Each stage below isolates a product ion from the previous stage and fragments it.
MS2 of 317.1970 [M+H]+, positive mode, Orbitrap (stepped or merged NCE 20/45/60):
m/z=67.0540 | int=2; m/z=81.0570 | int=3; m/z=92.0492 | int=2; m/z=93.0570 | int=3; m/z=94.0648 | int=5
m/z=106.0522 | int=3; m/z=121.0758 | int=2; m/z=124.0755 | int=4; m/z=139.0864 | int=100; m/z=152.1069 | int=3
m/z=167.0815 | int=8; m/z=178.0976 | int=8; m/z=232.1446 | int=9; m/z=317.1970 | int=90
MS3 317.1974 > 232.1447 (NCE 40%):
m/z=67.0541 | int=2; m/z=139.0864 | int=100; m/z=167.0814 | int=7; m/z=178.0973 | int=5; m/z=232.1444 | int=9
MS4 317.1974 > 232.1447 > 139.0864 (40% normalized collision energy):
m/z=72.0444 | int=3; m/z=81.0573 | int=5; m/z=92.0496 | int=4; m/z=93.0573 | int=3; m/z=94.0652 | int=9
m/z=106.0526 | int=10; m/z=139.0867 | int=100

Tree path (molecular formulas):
C17H25N4O2+ -(C4H7NO)-> C13H18N3O+ -(C6H7N)-> C7H11N2O+
FORMULA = C17H24N4O2
NAME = 1-{1-[4-(dimethylamino)pyridine-2-carbonyl]piperidin-4-yl}pyrrolidin-2-one
SMILES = C1CC(N2CCCC2=O)CCN1C(=O)c1cc(N(C)C)ccn1
